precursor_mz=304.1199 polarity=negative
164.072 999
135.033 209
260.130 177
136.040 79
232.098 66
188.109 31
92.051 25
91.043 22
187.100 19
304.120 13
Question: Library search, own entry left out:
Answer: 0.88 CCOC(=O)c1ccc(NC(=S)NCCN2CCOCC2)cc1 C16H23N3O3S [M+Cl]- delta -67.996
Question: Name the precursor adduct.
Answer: [M-H]-
Question: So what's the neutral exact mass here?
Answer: 305.1263
Question: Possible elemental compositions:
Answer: C17H15N5O (-1.6 ppm), C9H17ClFN9 (-2.5 ppm), C12H15F4N5 (+2.7 ppm), C16H19NO5 (+2.8 ppm); 15 CHNOPSFCl formulas within 5 ppm
Question: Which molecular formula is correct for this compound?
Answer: C16H19NO5
Question: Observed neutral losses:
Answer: CO2 (carbon dioxide) to 260.130
Question: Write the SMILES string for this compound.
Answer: CCOC(=O)c1ccc(NC(=O)C2CCC(C(=O)O)C2)cc1
Question: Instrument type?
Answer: Orbitrap ID-X
Question: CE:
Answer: NCE 45%
